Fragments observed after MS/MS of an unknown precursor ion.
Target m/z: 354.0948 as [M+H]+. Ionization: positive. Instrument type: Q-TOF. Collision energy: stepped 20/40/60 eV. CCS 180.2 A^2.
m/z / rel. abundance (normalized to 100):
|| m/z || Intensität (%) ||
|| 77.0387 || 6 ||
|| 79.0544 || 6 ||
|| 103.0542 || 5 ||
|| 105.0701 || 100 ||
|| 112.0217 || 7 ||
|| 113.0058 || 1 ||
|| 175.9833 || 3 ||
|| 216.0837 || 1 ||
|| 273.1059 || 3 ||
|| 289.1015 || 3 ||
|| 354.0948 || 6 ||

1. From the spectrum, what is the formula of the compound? C15H19N3O3S2
2. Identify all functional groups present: sulfonamide, urea, benzene ring, thiophene
3. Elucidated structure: Cc1ccc(CN(C)C(=O)NCc2ccc(S(N)(=O)=O)s2)cc1
